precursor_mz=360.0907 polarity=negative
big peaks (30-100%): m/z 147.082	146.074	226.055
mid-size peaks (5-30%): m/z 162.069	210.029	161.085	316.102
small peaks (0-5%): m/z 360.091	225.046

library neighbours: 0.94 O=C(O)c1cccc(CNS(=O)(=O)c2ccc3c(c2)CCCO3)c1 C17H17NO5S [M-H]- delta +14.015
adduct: [M-H]-
neutral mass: 361.0984
formula: C18H19NO5S
precursor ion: C18H18NO5S-
fragments: 226.055 C10H12NO3S-, 147.082 C10H11O-, 146.074 C10H10O-
smiles: CC1(C)Cc2cc(S(=O)(=O)NCc3ccc(C(=O)O)cc3)ccc2O1
instrument: Bruker timsTOF Pro 2
collision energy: 40 eV
ccs: 179.7
